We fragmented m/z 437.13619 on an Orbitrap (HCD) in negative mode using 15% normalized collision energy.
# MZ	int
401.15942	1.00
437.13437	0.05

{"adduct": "[M+Cl]-", "neutral_mass": "402.1667", "formula": "C21H21F3N4O", "smiles": "O=C(CN1CCC(c2nc3ccccc3[nH]2)CC1)Nc1ccccc1C(F)(F)F"}
